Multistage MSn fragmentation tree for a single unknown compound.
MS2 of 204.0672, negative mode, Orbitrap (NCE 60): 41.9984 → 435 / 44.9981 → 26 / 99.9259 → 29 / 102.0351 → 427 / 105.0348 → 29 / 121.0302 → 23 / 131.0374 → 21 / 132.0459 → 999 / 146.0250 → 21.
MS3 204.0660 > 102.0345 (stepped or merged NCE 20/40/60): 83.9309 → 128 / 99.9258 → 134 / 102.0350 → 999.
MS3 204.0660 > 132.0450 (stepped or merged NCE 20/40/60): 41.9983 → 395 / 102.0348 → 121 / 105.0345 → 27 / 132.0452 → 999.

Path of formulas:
C11H10NO3- -(C4H6O3)-> C7H4N-
C11H10NO3- -(C3H4O2)-> C8H6NO-
So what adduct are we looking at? [M-H]-. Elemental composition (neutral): C11H11NO3. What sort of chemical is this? Organoheterocyclic compounds > Isoindoles and derivatives. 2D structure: O=C(O)CCN1Cc2ccccc2C1=O.
